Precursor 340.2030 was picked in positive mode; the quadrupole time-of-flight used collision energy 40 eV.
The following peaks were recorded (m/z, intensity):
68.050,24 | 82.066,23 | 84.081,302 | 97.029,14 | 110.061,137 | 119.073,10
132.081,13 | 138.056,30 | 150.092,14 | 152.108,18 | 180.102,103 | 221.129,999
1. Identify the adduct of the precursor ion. [M+H]+
2. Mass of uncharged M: 339.1947
3. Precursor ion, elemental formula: C20H26N3O2+
4. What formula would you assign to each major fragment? 221.129 C12H17N2O2+, 110.061 C6H8NO+, 84.081 C5H10N+
5. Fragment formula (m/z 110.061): C6H8NO+
6. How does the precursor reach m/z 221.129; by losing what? C8H9N
7. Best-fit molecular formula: C20H25N3O2
8. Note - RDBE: 10
9. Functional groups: amide, aniline nitrogen, benzene ring, pyrrolidine
10. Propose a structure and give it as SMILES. Cc1noc(C)c1CC(=O)N1CCCC1CN1CCc2ccccc21
11. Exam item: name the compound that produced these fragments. 1-{2-[(2,3-dihydro-1H-indol-1-yl)methyl]pyrrolidin-1-yl}-2-(3,5-dimethyl-1,2-oxazol-4-yl)ethan-1-one
